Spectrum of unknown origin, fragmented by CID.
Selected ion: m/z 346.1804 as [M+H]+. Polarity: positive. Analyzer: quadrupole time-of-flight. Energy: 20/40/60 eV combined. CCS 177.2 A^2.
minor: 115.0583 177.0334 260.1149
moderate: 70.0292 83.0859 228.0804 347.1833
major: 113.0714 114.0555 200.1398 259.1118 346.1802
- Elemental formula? C15H27N3O4S
- Write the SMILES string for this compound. O=C(N1CCOCC1)N1CCN(S(=O)(=O)C2CCCCC2)CC1
